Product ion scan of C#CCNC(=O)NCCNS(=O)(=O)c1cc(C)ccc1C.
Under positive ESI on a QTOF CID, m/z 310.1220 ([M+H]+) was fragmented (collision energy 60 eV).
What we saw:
77.0389:766[C6H5+] 79.0542:620 91.0547:172[C7H7+] 103.0546:572[C8H7+] 105.0705:999[C8H9+] 125.0719:70[C6H9N2O+]
